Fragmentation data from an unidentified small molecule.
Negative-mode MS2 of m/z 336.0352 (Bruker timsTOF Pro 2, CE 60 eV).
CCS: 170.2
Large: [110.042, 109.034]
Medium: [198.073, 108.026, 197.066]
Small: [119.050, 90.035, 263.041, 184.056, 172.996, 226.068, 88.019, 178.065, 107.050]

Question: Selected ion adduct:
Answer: [M-H]-
Question: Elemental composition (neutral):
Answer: C15H12FNO5S
Question: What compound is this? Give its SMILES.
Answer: O=C(O)c1cc(F)ccc1NS(=O)(=O)c1ccc2c(c1)COC2
Question: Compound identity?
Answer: 2-(1,3-dihydro-2-benzofuran-5-sulfonamido)-5-fluorobenzoic acid
